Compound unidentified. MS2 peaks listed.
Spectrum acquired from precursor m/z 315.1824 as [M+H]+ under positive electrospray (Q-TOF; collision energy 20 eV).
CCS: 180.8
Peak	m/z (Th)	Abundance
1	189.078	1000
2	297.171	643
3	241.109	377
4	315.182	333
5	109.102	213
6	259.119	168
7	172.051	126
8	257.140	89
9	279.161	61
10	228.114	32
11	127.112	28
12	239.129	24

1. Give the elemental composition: C17H22N4O2
2. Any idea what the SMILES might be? c1cccc(-n2cnc(C(=O)NC3CC(C)(C)OC3(C)C)n2)c1
